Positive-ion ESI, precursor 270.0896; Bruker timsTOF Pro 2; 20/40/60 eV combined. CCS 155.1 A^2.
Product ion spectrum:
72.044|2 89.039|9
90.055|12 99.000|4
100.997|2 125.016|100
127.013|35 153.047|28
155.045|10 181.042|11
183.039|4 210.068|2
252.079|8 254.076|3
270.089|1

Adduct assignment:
[M+H]+
Q: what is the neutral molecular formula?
C13H16ClNO3
Please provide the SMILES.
CC(Cc1cccc(Cl)c1)C(=O)NCCC(=O)O
